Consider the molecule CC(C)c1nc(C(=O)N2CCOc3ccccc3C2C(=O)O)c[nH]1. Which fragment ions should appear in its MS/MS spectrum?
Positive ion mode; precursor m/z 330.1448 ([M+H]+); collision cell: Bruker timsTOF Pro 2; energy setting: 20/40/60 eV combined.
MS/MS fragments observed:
strong (>30%): 137.0714 [C7H9N2O+] 148.0761 [C9H10NO+]
medium (5-30%): 109.0766 [C6H9N2+] 155.0820 180.1136 [C9H14N3O+] 284.1395 [C16H18N3O2+] 330.1452 [C17H20N3O4+]
weak (<5%): 136.0874 [C7H10N3+]
CCS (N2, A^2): 179.3
